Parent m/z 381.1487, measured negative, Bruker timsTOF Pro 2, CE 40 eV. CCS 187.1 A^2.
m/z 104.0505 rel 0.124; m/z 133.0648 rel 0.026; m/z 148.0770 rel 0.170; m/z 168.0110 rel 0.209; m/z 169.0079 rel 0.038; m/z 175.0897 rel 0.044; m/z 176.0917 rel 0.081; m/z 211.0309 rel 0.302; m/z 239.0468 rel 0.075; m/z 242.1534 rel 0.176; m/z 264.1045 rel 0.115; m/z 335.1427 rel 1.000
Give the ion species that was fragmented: [M+HCOO]-. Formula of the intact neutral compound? C17H24N2O3S. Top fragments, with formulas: 335.1427 C17H23N2O3S-; 168.0110 C7H6NO2S-; 148.0770 C9H10NO-. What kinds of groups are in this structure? amide, sulfonamide, benzene ring. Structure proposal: CC(=O)NCc1ccc(S(=O)(=O)N2CC3(CCCCC3)C2)cc1. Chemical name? N-[(4-{2-azaspiro[3.5]nonane-2-sulfonyl}phenyl)methyl]acetamide.
